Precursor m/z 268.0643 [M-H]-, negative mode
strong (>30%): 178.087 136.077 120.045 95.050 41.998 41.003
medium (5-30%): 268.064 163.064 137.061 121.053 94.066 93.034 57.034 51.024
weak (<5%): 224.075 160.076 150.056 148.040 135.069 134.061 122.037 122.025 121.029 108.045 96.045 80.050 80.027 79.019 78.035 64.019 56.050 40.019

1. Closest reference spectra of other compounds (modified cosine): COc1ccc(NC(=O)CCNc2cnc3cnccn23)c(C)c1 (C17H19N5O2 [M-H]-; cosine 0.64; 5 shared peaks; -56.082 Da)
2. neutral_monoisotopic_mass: 269.0722
3. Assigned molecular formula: C12H15NO4S
4. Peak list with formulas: 178.087 C10H12NO2-, 163.064 C9H9NO2-, 136.077 C8H10NO-, 120.045 C7H6NO-, 95.050 C6H7O-, 51.024 C4H3-, 41.998 CNO-, 41.003 C2HO-
5. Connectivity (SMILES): Cc1cc(C(=O)NC2(C(=O)O)CCSC2)c(C)o1
6. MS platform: Orbitrap ID-X, MSn scans merged into one pseudo-MS2
7. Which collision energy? NCE 20/30/40/60 merged
